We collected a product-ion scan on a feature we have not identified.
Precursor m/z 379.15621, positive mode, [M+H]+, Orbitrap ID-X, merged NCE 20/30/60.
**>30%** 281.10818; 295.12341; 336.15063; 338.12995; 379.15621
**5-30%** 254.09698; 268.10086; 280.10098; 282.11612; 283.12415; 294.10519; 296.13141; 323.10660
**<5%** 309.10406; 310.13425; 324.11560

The [M+H]+ assignment implies a neutral mass of 379.15621 - 1.0073 = 378.1489 Da.
Considering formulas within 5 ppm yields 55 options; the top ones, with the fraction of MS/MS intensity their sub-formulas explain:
C13H29ClFN2O5P +0.7 ppm, 100%
C13H23FN6O4S +1.0 ppm, 100%
C24H18N4O +2.3 ppm, 100%
C16H19F5N4O +2.7 ppm, 100%
Tie-break: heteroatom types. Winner C24H18N4O (+2.3 ppm, RDBE 18); runner-up C16H19F5N4O needs more element kinds.
Can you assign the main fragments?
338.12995 C22H16N3O+, loss of C2H3N
336.15063 C23H18N3+, loss of isocyanic acid (CHNO)
323.10660 C21H13N3O+, loss of C3H6N
296.13141 C21H16N2+, loss of C3H3N2O
295.12341 C21H15N2+, loss of C3H4N2O
282.11612 C20H14N2+, loss of C4H5N2O
281.10818 C20H13N2+, loss of C4H6N2O
280.10098 C20H12N2+, loss of C4H7N2O
268.10086 C19H12N2+, loss of C5H7N2O
Annotation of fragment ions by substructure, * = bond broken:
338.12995 *Cn1c2ccccc2c2c3c(c4c5ccccc5n(C)c4c21)C(=O)NC3
336.15063 *Cc1c(*)c2c3ccccc3n(C)c2c2c1c1ccccc1n2CCC#N
323.10660 *n1c2ccccc2c2c3c(c4c5ccccc5n(C)c4c21)C(=O)NC3
What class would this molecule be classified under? Indoles and derivatives / Carbazoles
We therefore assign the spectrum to c12c(c3c(c4c5ccccc5n(C)c41)C(=O)NC3)c1ccccc1n2CCC#N, a compound of formula C24H18N4O.
